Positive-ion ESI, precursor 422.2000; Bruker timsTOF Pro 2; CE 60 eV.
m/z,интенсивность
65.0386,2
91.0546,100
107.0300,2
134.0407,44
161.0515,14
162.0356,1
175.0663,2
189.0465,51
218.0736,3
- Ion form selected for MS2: [M+H]+
- Enter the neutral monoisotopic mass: 421.1914
- Possible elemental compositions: C17H34F3NO3S2 (-1.2 ppm), C24H33Cl2NO (-2.8 ppm), C23H24FN5O2 (+3.1 ppm), C26H23N5O (+5.8 ppm), C21H23F4N5 (+8.9 ppm); 112 CHNOPSFCl formulas within 10 ppm
- Predicted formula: C23H24FN5O2
- Signature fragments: 91.0546 = benzyl/tropylium
- Top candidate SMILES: CN(Cc1ccccc1)C(=O)N1CCN(C(=O)c2cncn2-c2ccc(F)cc2)CC1
- Compound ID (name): N-benzyl-4-[1-(4-fluorophenyl)-1H-imidazole-5-carbonyl]-N-methylpiperazine-1-carboxamide
